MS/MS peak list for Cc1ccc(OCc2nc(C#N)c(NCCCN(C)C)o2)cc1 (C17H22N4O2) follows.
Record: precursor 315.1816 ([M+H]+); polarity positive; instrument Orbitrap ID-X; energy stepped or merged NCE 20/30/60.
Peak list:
m/z=58.0649 | RelativeIntensity=71 | id=C3H8N+; m/z=84.0805 | RelativeIntensity=9 | id=C5H10N+; m/z=86.0962 | RelativeIntensity=14 | id=C5H12N+; m/z=129.1021 | RelativeIntensity=44;
m/z=163.0740 | RelativeIntensity=18 | id=C8H9N3O+; m/z=207.1240 | RelativeIntensity=33 | id=C10H15N4O+; m/z=208.1318 | RelativeIntensity=33 | id=C10H16N4O+; m/z=315.1815 | RelativeIntensity=100 | id=C17H23N4O2+
